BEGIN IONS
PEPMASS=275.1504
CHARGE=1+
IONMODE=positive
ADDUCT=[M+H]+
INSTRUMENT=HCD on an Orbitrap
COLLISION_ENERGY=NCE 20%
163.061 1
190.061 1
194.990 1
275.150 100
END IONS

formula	C14H18N4O2
smiles	COc1ccc2nc(C)c(C(=O)N3CCCCC3)n2n1
